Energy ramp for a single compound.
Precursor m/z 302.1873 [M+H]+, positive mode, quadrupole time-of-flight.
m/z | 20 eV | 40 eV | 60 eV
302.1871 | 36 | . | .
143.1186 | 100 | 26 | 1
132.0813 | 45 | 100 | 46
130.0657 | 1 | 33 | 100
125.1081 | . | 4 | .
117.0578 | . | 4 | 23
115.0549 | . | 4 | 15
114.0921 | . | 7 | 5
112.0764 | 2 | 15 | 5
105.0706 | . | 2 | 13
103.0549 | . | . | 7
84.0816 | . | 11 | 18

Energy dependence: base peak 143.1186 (C7H15N2O+) at low CE -> 130.0657 (C9H8N+) at high CE.
Molecular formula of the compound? C17H23N3O2
Assigned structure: CNC(=O)C1CCCN(C(=O)C2Cc3ccccc3CN2)C1
